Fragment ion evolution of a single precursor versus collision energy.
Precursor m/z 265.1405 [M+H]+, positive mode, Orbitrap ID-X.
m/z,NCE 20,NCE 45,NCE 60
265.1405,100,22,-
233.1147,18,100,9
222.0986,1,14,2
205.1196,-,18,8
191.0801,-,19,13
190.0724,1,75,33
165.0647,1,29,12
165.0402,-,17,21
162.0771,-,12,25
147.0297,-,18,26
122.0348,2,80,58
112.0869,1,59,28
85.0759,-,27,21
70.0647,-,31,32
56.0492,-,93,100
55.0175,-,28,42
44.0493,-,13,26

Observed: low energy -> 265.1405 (C11H17N6O2+) base peak; high energy -> 56.0492 (C3H6N+) base peak.
- Annotated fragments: 233.1147 C10H13N6O+, 222.0986 C9H12N5O2+, 205.1196 C9H13N6+, 191.0801 C8H9N5O+, 190.0724 C8H8N5O+, 165.0647 C6H7N5O+, 165.0402 C6H5N4O2+, 162.0771 C7H8N5+
- what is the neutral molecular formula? C11H16N6O2
- Suggested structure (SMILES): C1CNCCN1c1nc2nc(COC)cc(=O)n2[nH]1
